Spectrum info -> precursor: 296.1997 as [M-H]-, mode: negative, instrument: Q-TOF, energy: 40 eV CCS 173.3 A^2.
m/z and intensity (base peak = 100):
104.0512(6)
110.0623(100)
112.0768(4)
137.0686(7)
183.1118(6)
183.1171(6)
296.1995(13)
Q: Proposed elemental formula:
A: C15H27N3O3
Q: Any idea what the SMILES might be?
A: CC(C)NC(=O)CCNC(=O)C1(N2CCOCC2)CCC1
